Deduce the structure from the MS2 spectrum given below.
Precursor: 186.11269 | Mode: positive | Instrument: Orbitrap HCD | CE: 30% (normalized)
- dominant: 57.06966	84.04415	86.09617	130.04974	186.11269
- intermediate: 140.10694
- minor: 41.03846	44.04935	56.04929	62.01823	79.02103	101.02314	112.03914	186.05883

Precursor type [M+H]+; M(neutral) = 186.11269 - 1.0073 = 185.1054 Da.
Within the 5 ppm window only C9H15NO3 is returned (error +1.2 ppm, RDBE 3).
The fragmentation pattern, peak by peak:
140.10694 C8H14NO+, loss of formic acid (or H2O + CO) (CH2O2)
130.04974 C5H8NO3+, loss of butene (C4H8)
112.03914 C5H6NO2+, loss of C4H10O
86.09617 C5H12N+, loss of C4H4O3
84.04415 C4H6NO+, loss of C5H10O2
57.06966 C4H9+, loss of C5H7NO3; butyl cation
41.03846 C3H5+, loss of C6H11NO3
Hence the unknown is CC(C)CN1CC(C(=O)O)CC1=O, corresponding to C9H15NO3.
